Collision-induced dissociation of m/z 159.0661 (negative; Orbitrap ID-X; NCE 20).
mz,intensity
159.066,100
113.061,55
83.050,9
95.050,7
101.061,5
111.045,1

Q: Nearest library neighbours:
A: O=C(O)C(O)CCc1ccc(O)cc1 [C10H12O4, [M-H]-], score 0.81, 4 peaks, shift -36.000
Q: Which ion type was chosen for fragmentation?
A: [M-H]-
Q: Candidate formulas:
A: C7H12O4 (-1.1 ppm)
Q: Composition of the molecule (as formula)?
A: C7H12O4
Q: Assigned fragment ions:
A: 113.061 C6H9O2-; 101.061 C5H9O2-; 95.050 C6H7O-; 83.050 C5H7O-
Q: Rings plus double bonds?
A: 2
Q: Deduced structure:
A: CC(O)(C(=O)O)C1CCOC1
Q: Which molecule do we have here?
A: 2-hydroxy-2-(oxolan-3-yl)propanoic acid
